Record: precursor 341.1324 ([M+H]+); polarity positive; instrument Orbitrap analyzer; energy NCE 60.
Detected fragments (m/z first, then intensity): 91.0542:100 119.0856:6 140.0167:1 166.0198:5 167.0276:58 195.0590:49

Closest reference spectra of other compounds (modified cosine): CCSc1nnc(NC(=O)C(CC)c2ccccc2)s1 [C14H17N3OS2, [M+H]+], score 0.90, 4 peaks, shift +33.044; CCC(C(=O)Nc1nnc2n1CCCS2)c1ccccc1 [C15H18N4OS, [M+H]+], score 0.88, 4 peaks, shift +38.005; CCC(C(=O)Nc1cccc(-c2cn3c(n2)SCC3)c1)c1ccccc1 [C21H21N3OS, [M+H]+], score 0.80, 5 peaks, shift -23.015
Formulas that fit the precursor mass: C19H17F5 (+0.2 ppm), C19H20N2O2S (+1.7 ppm), C16H24ClF3S (+3.5 ppm), C16H19ClF2N4 (-4.4 ppm); 32 CHNOPSFCl formulas within 5 ppm
MolecularFormula: C19H20N2O2S
Precursor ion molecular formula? C19H21N2O2S+
Fragment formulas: 195.0590 C9H11N2OS+; 167.0276 C7H7N2OS+; 91.0542 C7H7+
Which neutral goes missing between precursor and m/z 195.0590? C10H10O
Hallmark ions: 91.0542 = benzyl/tropylium
DBE: 11
Identify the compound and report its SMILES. CCOc1ccc2nc(NC(=O)C(CC)c3ccccc3)sc2c1
